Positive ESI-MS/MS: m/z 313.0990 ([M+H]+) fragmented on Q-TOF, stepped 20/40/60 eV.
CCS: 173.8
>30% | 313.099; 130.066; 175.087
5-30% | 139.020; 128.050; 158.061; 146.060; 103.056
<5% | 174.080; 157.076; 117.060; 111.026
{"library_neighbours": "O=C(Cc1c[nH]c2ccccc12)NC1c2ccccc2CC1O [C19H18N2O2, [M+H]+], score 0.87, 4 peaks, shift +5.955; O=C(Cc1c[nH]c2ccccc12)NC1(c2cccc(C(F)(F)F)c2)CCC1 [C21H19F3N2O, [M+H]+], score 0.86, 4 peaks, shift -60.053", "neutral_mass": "312.0910", "candidate_formulas": "C17H13FN2O3 (+2.3 ppm), C17H16N2O2S (-4.9 ppm), C12H19F2O5P (-6.7 ppm), C10H18F2N4OS2 (+8.7 ppm); 57 CHNOPSFCl formulas within 10 ppm", "formula": "C17H13FN2O3", "rdbe": "12", "smiles": "c1(F)cccc(O)c1C(=O)NCc1cc(=O)[nH]c2ccccc12"}
